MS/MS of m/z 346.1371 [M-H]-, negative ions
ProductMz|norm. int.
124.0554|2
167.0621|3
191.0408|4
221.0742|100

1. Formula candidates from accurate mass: C18H19F2N3O2 (-0.5 ppm), C10H23F2N5O4S (+1.4 ppm), C13H19F6N3O (+3.3 ppm), C13H28ClFNO4P (+4.4 ppm), C14H23FN3O4P (+9.7 ppm); 61 CHNOPSFCl formulas within 10 ppm
2. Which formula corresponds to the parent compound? C18H19F2N3O2
3. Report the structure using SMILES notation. Cc1ccc(F)cc1NC(=O)NCC(Cc1ccc(F)cc1)C(N)=O
4. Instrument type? Bruker timsTOF Pro 2
5. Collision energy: 20 eV
6. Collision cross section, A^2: 193.3
